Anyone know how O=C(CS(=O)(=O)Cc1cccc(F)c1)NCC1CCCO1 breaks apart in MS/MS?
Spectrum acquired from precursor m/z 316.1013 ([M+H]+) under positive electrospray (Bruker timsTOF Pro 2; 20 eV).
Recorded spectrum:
85.0649	37
109.0450	100
168.0824	10
210.1291	16
232.0444	26
252.1399	20
298.0919	9
316.1011	80
